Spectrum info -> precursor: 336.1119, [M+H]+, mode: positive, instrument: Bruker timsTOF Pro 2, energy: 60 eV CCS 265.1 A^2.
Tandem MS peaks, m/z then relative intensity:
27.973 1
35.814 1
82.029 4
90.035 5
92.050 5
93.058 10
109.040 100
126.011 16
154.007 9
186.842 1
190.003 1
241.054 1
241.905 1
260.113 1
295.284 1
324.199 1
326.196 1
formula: C16H18ClN3O3
smiles: Cc1c(C(=O)Nc2ccc(Cl)c(C(=O)O)c2)cnn1C(C)(C)C
